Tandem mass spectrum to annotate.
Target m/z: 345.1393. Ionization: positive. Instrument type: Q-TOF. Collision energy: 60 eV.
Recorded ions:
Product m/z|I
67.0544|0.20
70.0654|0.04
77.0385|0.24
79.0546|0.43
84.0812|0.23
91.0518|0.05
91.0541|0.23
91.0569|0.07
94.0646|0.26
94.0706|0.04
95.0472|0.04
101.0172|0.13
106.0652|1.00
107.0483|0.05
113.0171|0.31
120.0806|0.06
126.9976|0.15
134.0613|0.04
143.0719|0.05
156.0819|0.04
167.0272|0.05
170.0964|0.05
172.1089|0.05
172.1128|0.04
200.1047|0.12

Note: [M+H]+ assumed; M = 345.1393 - 1.0073 = 344.1320 Da.
Got 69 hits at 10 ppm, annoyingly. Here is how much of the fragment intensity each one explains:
C14H21FN4O3S +0.5 ppm, 99%
C17H20N4O2S +3.9 ppm, 99%
C10H20F3N6O2P -5.0 ppm, 98%
C15H22FN2O4P +5.5 ppm, 98%
Result: C17H20N4O2S (+3.9 ppm, RDBE 10). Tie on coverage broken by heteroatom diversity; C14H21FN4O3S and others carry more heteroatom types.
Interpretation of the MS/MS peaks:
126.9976 C4H3N2OS+, loss of C13H18N2O
113.0171 C4H5N2S+, loss of C13H16N2O2
106.0652 C7H8N+, loss of C10H13N3O2S
94.0646 C6H8N+, loss of C11H13N3O2S
91.0541 C7H7+, loss of C10H14N4O2S; benzyl/tropylium
84.0812 C5H10N+, loss of C12H11N3O2S; tetrahydropyridinium (piperidine type)
79.0546 C6H7+, loss of C11H14N4O2S
77.0385 C6H5+, loss of C11H16N4O2S; phenyl
67.0544 C5H7+, loss of C12H14N4O2S
Best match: NC(=O)C(c1ccccc1)N1CCCC(C(=O)Nc2nccs2)C1 [C17H20N4O2S]
